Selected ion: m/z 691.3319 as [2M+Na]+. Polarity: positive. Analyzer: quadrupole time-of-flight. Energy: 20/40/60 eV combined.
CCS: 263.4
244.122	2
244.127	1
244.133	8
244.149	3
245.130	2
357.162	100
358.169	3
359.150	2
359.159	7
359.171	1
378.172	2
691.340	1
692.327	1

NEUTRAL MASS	334.1715
FORMULA	C18H26N2O2S
SMILES	C1(O)(Cc2nc(C)cs2)CCN(C(=O)C(C2CC2)C2CC2)CC1
NAME	2,2-dicyclopropyl-1-{4-hydroxy-4-[(4-methyl-1,3-thiazol-2-yl)methyl]piperidin-1-yl}ethan-1-one
